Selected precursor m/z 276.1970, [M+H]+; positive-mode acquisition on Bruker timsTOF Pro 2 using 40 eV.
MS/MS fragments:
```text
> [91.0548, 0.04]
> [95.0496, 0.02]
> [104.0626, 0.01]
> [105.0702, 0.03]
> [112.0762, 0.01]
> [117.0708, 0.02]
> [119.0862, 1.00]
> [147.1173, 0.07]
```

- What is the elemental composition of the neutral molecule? C17H25NO2
- Enter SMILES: Cc1cc(C)cc(CC(C)NC(=O)C2(O)CCCC2)c1
